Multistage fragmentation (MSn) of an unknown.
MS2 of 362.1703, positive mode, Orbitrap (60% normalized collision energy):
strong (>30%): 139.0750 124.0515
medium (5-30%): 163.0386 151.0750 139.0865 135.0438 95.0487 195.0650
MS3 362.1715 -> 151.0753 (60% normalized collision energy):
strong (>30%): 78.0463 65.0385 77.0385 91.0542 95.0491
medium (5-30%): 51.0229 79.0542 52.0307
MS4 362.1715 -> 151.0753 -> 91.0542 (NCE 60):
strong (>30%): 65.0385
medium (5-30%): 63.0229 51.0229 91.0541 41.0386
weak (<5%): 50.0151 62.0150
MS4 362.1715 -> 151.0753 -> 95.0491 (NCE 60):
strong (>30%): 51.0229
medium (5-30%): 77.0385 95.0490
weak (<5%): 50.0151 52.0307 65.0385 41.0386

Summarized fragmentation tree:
C18H24N3O5+ -(C9H13N3O3)-> C9H11O2+ -(C2H4O2)-> C7H7+
C18H24N3O5+ -(C9H13N3O3)-> C9H11O2+ -(C3H4O)-> C6H7O+
Adduct: [M+H]+
Formula: C18H23N3O5
Smiles: COc1cc(OC)cc(C(C(=O)O)N2CCCC(c3nc(C)no3)C2)c1
